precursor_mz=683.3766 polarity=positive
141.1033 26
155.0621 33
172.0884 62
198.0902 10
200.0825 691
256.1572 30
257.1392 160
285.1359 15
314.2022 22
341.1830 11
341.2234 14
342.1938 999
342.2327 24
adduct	[2M+H]+
neutral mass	341.1852
formula	C18H23N5O2
fragments	342.1938 C18H24N5O2+; 257.1392 C14H17N4O+; 200.0825 C11H10N3O+
smiles	O=C1N(C)CCN(C(=O)c2cccc(Nc3cnn(C)c3)c2)C1(C)C
instrument	Bruker timsTOF Pro 2
collision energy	20/40/60 eV combined
ccs	264.2
